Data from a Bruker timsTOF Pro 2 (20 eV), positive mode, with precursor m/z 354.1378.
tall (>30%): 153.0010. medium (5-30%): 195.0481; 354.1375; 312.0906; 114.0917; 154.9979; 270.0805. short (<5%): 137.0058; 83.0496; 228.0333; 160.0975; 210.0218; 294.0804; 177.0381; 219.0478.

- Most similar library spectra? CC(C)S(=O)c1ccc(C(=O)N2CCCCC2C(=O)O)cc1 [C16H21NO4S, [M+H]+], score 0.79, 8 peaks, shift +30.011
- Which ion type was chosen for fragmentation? [M+H]+
- Molecule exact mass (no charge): 353.1297
- What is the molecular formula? C17H23NO5S
- Major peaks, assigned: 312.0906 C14H18NO5S+, 270.0805 C12H16NO4S+, 228.0333 C9H10NO4S+, 195.0481 C10H11O2S+, 153.0010 C7H5O2S+, 137.0058 C7H5OS+, 114.0917 C6H12NO+, 83.0496 C5H7O+
- Proposed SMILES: CC(C)S(=O)c1ccc(C(=O)N(CC(=O)O)C2CCOCC2)cc1
